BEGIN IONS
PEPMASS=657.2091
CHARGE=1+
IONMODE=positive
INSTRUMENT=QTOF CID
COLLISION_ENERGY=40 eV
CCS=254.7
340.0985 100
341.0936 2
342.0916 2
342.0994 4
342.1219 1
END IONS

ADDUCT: [2M+Na]+
FORMULA: C14H20FNO4S
FRAGMENTS: 340.0985 C14H20FNNaO4S+
